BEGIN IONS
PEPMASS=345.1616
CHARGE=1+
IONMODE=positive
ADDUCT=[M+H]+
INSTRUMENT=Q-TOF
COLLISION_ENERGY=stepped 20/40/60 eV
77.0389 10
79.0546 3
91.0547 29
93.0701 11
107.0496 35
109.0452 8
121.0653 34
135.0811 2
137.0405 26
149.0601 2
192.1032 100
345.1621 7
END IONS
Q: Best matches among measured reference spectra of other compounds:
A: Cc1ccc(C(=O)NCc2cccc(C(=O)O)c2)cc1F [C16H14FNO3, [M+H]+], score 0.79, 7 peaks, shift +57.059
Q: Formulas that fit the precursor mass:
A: C14H24F4N2OS (-0.7 ppm), C16H22F2N2O4 (-1.3 ppm), C19H21FN2O3 (+2.0 ppm); 64 CHNOPSFCl formulas within 10 ppm
Q: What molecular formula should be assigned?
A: C19H21FN2O3
Q: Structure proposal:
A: CCNC(=O)COc1cccc(CNC(=O)c2cc(C)ccc2F)c1
